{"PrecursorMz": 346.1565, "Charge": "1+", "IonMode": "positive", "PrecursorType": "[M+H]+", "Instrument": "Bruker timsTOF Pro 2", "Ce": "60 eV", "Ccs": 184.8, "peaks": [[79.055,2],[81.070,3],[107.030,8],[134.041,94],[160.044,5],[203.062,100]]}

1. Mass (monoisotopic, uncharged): 345.1489
2. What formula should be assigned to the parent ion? C18H21FN3O3+
3. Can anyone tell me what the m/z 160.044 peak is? C9H5FN2+
4. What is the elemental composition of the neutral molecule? C18H20FN3O3
5. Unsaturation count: 10
6. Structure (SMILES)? Cn1nc(C(=O)NC2(CC(=O)O)CCCC2)cc1-c1ccc(F)cc1
